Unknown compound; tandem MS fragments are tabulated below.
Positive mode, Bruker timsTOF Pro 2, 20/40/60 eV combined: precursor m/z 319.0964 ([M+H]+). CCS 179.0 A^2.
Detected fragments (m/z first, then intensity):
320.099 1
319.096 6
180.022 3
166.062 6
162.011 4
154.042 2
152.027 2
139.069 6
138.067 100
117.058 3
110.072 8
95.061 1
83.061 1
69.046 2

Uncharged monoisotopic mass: 318.0884
Best-matching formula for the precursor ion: C15H16ClN4O2+
Interpreted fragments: 166.062 C7H8N3O2+; 162.011 C9H5ClN+; 138.067 C6H8N3O+; 117.058 C8H7N+; 110.072 C5H8N3+
Identify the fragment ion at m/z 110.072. C5H8N3+
Product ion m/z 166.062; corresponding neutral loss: C8H8ClN
What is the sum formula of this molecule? C15H15ClN4O2
Ring/double-bond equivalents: 10
Substructures: amide, benzene ring, pyrazole, aryl chloride
Report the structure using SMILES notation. Cc1cc(NC(=O)C(=O)N2CCc3cc(Cl)ccc32)nn1C
